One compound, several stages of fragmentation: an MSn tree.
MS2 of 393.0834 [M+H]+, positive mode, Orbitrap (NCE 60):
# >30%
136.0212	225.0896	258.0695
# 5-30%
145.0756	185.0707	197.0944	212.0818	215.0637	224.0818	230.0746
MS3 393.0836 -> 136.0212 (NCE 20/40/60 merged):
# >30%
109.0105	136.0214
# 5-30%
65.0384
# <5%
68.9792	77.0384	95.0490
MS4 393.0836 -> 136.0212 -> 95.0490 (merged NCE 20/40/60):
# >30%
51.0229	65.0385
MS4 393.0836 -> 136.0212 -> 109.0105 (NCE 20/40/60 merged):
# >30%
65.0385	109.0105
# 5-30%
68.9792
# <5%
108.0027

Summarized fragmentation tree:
C20H17N4OS2+ -(C13H11N3OS)-> C7H6NS+ -(CHN)-> C6H5S+
Neutral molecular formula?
C20H16N4OS2
Suggested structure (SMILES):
c1cccc2sc(C(=O)Nc3c4c(nn3-c3ccccc3C)CSC4)nc12
